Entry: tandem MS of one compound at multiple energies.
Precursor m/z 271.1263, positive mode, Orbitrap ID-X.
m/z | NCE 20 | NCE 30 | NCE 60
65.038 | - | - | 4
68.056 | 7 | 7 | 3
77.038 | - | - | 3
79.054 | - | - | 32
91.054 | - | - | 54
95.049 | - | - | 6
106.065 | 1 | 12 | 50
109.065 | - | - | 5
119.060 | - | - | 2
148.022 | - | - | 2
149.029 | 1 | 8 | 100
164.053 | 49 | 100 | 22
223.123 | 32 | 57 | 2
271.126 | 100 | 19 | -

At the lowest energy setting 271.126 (C16H19N2S+) is the base peak; at the highest, 149.029 (C8H7NS+) is.
Anyone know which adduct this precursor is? [M+H]+. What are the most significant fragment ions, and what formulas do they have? 223.123 C15H15N2+; 164.053 C9H10NS+; 149.029 C8H7NS+; 106.065 C7H8N+; 91.054 C7H7+; 79.054 C6H7+. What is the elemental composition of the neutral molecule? C16H18N2S. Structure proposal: CSC(=Nc1ccc(C)cc1)Nc1ccc(C)cc1.
